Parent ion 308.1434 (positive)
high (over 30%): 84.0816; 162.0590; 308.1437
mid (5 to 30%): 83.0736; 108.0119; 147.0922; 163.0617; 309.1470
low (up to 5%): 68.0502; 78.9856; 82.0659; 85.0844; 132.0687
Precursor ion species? [M+H]+
Which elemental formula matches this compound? C15H21N3O2S
Assigned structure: CCc1nc2ccccc2n1C1CCCN(S(C)(=O)=O)C1
Name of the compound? 2-ethyl-1-(1-methanesulfonylpiperidin-3-yl)-1H-1,3-benzodiazole
Instrument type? Bruker timsTOF Pro 2
CE: stepped 20/40/60 eV
Collision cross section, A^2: 170.3
